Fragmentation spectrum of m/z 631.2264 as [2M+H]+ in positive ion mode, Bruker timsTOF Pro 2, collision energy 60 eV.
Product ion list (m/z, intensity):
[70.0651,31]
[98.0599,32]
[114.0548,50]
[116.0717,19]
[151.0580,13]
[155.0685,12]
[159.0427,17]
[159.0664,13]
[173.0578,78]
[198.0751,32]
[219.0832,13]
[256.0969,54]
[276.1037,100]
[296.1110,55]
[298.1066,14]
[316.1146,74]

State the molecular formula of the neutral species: C15H16F3NO3. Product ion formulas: 256.0969 C15H14NO3+, 173.0578 C9H8F3+, 116.0717 C5H10NO2+, 114.0548 C5H8NO2+, 98.0599 C5H8NO+, 70.0651 C4H8N+. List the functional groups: carboxylic acid; amide; benzene ring; trifluoromethyl. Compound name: (1s,3s)-3-{3-[3-(trifluoromethyl)phenyl]propanamido}cyclobutane-1-carboxylic acid. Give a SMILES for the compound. O=C(CCc1cccc(C(F)(F)F)c1)NC1CC(C(=O)O)C1.
